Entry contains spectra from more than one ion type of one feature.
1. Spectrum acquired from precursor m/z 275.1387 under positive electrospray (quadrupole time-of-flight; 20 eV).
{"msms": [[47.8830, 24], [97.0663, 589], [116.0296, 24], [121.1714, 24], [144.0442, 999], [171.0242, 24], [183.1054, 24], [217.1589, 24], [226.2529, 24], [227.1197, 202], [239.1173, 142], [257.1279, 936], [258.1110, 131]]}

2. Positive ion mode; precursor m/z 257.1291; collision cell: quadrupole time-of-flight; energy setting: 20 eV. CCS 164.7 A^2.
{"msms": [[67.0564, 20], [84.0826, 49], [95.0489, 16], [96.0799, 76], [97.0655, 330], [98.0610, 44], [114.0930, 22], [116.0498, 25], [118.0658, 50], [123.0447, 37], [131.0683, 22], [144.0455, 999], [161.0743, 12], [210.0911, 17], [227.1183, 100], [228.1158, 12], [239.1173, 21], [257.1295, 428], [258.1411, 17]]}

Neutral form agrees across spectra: 274.1314 from 275.1387 as [M+H]+; 274.1324 from 257.1291 as [M+H-H2O]+.
1. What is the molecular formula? C15H18N2O3
2. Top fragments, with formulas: from the [M+H-H2O]+ precursor, 227.1183 C14H15N2O+, 144.0455 C9H6NO+, 118.0658 C8H8N+, 97.0655 C6H9O+, 96.0799 C6H10N+
3. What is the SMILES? O=C(NCC1(O)CCOCC1)c1cc2ccccc2[nH]1
4. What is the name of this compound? N-[(4-hydroxyoxan-4-yl)methyl]-1H-indole-2-carboxamide
